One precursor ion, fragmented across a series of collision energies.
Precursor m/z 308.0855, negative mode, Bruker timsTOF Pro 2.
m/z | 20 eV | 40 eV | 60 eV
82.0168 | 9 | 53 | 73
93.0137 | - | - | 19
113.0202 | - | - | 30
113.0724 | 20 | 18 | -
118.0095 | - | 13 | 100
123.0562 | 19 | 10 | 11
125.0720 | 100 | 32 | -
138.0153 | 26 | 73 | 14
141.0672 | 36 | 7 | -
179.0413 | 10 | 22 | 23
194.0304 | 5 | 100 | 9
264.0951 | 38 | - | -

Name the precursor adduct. [M-H]-
For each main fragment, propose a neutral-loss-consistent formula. 264.0951 C13H12F2N3O-, 194.0304 C9H4F2N2O-, 179.0413 C9H5F2N2-, 123.0562 C6H7N2O-, 113.0202 C6H3F2-, 93.0137 C6H2F-, 82.0168 C3H2N2O-
What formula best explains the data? C14H13F2N3O3
In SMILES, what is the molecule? O=C(O)C1CCCN1Cc1nc(-c2ccc(F)c(F)c2)no1
What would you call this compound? (2R)-1-{[3-(3,4-difluorophenyl)-1,2,4-oxadiazol-5-yl]methyl}pyrrolidine-2-carboxylic acid
